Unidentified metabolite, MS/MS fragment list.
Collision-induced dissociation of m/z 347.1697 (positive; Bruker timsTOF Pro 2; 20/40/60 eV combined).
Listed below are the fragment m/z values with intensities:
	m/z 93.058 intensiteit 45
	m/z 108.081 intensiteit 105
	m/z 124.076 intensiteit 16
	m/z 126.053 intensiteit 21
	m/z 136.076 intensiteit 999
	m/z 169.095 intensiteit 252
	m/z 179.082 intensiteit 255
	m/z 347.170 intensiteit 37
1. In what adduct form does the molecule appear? [M+H]+
2. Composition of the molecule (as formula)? C15H21F3N4O2
3. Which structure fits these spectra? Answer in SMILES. Cc1cc(C)c(CNC(=O)N2CCN(CC(F)(F)F)CC2)c(=O)[nH]1
